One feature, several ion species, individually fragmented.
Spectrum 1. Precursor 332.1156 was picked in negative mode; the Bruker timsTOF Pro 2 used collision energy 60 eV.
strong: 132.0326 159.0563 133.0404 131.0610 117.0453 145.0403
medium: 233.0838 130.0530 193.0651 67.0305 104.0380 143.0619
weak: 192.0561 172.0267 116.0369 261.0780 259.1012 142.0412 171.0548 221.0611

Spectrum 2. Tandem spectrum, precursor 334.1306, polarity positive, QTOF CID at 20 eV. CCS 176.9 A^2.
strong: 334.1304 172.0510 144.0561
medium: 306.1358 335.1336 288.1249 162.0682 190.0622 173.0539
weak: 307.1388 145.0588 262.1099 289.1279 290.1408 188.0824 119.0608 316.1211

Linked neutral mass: 333.1229 from 332.1156 as [M-H]-, 333.1233 from 334.1306 as [M+H]+
What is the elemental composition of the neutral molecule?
C18H15N5O2
Label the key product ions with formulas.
from the [M-H]- precursor, 159.0563 C9H7N2O-; 145.0403 C8H5N2O-; 133.0404 C7H5N2O-; 131.0610 C8H7N2-; 117.0453 C7H5N2-
Give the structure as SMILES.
CC1C(=O)Nc2ccccc2N1C(=O)c1cc(-n2cccn2)ccn1
